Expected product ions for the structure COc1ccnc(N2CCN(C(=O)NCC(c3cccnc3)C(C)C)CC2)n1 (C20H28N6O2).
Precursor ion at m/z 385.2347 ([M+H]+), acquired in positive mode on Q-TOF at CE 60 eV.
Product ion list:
strong (>30%): 109.040 152.082
medium (5-30%): 83.061 95.061 96.045 106.066 120.081 124.087 126.066 137.060 150.067 178.098 179.094 191.118
weak (<5%): 70.030 78.034 92.051 111.055 134.096
